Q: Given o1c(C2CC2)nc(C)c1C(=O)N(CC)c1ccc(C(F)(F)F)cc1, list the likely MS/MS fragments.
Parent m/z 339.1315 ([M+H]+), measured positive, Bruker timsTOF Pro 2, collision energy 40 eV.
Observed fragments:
68.050: 14 <C4H6N+>; 69.034: 36; 84.045: 29 <C4H6NO+>; 94.065: 66 <C6H8N+>; 122.060: 87 <C7H8NO+>; 124.076: 57 <C7H10NO+>; 150.055: 58 <C8H8NO2+>; 172.037: 17 <C8H5F3N+>; 188.032: 42 <C8H5F3NO+>; 188.069: 15 <C9H9F3N+>; 198.053: 29 <C10H7F3N+>; 202.048: 19 <C9H7F3NO+>; 226.083: 17; 230.079: 24; 239.084: 14; 248.088: 18; 253.097: 14 <C15H13N2O2+>; 282.097: 13 <C14H13F3N2O+>; 311.101: 84 <C15H14F3N2O2+>; 339.132: 100 <C17H18F3N2O2+>
Ion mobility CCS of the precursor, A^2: 173.5
